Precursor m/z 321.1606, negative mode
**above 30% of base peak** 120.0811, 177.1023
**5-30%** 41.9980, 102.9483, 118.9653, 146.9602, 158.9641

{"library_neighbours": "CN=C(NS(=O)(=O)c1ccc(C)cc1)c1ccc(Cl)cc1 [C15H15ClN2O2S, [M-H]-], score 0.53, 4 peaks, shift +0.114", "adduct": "[M-H]-", "neutral_mass": "322.1681", "formula": "C20H22N2O2", "fragments": "41.9980 CNO-", "diagnostic_ions": "41.9980 = cyanate", "smiles": "Cc1ccc(NC(=O)CN2CC(c3ccccc3)CC2=O)cc1C", "instrument": "Orbitrap ID-X", "collision_energy": "NCE 60"}
